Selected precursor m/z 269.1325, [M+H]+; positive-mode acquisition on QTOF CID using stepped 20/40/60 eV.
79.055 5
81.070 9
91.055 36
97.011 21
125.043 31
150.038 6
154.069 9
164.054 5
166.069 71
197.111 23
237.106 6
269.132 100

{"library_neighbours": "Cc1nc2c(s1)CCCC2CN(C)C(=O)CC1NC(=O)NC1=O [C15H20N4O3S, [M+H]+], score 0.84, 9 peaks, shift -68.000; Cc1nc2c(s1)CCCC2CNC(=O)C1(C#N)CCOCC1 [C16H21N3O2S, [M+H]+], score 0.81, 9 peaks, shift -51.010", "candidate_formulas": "C21H16 (+0.1 ppm), C13H17F5 (+0.7 ppm), C13H20N2O2S (+2.5 ppm), C12H25ClO2S (-4.3 ppm), C10H19ClF2N4 (-5.2 ppm); 18 CHNOPSFCl formulas within 10 ppm", "formula": "C13H20N2O2S", "precursor_ion": "C13H21N2O2S+", "rdbe": "5", "groups": "amide; methoxy; thiazole", "name": "2-methoxy-N-methyl-N-[(2-methyl-4,5,6,7-tetrahydro-1,3-benzothiazol-4-yl)methyl]acetamide", "smiles": "COCC(=O)N(C)CC1CCCc2sc(C)nc21"}
